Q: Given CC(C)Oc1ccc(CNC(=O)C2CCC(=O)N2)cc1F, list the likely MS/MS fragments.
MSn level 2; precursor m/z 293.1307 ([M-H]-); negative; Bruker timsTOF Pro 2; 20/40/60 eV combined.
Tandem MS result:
110.0176 (8), 111.0252 (5), 124.0329 (4), 136.0208 (14), 138.0365 (86), 192.0464 (5), 249.0682 (22), 250.0760 (19), 293.1314 (100)
CCS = 176.9
